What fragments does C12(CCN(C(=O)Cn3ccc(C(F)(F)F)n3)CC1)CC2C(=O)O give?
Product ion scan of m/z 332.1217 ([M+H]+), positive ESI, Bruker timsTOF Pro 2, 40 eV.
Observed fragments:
>30%: 93.070 [C7H9+] 121.065 [C8H9O+] 149.032 [C5H4F3N2+]
5-30%: 77.039 [C6H5+] 91.054 [C7H7+] 109.065 [C7H9O+] 120.081 178.087
CCS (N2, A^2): 170.2
